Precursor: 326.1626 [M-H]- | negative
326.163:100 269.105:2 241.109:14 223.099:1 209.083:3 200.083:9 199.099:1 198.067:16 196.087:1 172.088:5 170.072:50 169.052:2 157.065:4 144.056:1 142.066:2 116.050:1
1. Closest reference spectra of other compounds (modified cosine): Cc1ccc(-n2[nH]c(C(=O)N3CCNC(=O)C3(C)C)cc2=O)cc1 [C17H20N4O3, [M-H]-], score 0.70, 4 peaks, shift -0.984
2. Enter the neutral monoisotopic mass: 327.1695
3. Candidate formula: C17H21N5O2
4. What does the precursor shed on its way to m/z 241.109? C4H7NO
5. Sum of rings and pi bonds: 10
6. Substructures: amide; alcohol; tertiary amine; benzene ring; pyrrolidine
7. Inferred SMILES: O=C(CN1CC(O)CC1c1n[nH]c(-c2ccccc2)n1)NC1CC1
8. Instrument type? Bruker timsTOF Pro 2
9. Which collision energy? stepped 20/40/60 eV
10. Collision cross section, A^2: 260.5
